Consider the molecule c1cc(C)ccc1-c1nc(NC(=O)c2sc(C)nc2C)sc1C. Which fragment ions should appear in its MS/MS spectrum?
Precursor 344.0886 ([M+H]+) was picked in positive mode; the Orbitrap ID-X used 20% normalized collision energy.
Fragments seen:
high (> 30 %) | 344.0880 [C17H18N3OS2+]
mid (5–30 %) | 114.0369 [C5H8NS+], 140.0163 [C6H6NOS+]
low (≤ 5 %) | 205.0793 [C11H13N2S+], 231.0588 [C12H11N2OS+], 326.0778 [C17H16N3S2+]
